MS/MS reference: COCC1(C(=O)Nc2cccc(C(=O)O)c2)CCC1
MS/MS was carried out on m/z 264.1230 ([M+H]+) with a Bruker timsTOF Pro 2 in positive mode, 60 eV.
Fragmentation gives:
over 30% | 136.0403 [C7H6NO2+] 93.0334 [C6H5O+] 92.0496 [C6H6N+] 90.0331 [C6H4N+] 80.0496 [C5H6N+] 77.0386 [C6H5+] 67.0543 [C5H7+] 65.0391 [C5H5+]
5 to 30% | 118.0655 108.0444 [C6H6NO+] 95.0493 [C6H7O+] 75.0232 [C6H3+]
CCS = 163.5
